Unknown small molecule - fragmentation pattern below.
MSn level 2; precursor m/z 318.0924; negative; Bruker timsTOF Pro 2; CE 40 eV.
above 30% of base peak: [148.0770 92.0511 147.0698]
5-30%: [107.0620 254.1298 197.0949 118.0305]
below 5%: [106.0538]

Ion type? [M-H]-
Identify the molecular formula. C15H17N3O3S
Detected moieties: amide; sulfonamide; benzene ring; pyridine
Propose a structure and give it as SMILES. CCC(=O)Nc1ccc(S(=O)(=O)Nc2ccc(C)cn2)cc1
